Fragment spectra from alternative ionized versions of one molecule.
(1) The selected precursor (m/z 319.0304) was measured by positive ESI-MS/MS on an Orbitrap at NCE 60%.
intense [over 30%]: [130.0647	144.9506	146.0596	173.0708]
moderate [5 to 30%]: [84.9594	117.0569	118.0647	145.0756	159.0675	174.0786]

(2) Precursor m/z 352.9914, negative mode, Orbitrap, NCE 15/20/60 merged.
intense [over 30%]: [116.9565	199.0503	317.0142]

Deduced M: 318.0231 from 319.0304 as [M+H]+, 318.0220 from 352.9914 as [M+Cl]-.
Which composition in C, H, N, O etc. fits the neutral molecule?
C15H11ClN2O2S
Fragmentation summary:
from the [M+H]+ precursor, 173.0708 C10H9N2O+, 146.0596 C9H8NO+, 144.9506 C5H2ClOS+, 130.0647 C9H8N+, 118.0647 C8H8N+
Connectivity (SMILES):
O=C(NCc1ccnc(-c2ccco2)c1)c1ccc(Cl)s1
